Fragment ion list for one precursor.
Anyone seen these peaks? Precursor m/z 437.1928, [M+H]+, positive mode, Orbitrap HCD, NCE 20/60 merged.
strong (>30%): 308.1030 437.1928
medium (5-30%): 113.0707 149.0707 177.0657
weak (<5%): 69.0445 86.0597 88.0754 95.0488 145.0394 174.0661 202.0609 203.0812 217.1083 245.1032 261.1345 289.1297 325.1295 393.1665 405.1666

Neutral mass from [M+H]+: 437.1928 - 1.0073 = 436.1855 Da.
Within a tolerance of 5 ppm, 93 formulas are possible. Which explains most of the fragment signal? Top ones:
C20H26F2N6OS -0.4 ppm, 90%
C22H24N6O4 -0.9 ppm, 100%
C17H25ClN10O2 +1.1 ppm, 100%
C13H26FN10O4P -1.1 ppm, 94%
C16H25N10O3P +1.5 ppm, 100%
Result: C22H24N6O4 (-0.9 ppm, RDBE 14). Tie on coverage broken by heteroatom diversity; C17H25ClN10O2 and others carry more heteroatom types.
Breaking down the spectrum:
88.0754 C4H10NO+, loss of C18H15N5O3
86.0597 C4H8NO+, loss of C18H17N5O3
These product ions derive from COC(=O)c1ccc(Nc2nc(Nc3cccc(OC)c3)nc(N3CCOCC3)n2)cc1, molecular formula C22H24N6O4.
